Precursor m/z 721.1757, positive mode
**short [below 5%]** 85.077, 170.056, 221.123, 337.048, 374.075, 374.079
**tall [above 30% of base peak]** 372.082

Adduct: [2M+Na]+
Formula: C18H14F3NO3
Smiles: COCc1c(C(=O)Nc2ccc(C(F)(F)F)cc2)oc2ccccc12
Name: 3-(methoxymethyl)-N-[4-(trifluoromethyl)phenyl]-1-benzofuran-2-carboxamide
Instrument: Bruker timsTOF Pro 2
Collision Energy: 60 eV
Ccs: 247.2
